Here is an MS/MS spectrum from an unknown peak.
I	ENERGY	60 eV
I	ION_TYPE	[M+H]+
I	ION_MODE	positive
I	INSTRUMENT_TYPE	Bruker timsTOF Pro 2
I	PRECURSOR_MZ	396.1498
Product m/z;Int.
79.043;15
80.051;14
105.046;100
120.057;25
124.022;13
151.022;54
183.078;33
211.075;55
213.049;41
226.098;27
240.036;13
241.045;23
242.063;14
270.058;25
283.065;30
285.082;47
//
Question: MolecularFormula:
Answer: C20H21N5O2S
Question: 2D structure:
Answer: COc1ccc(-n2c(SC3CCCCNC3=O)nnc2-c2ccncc2)cc1
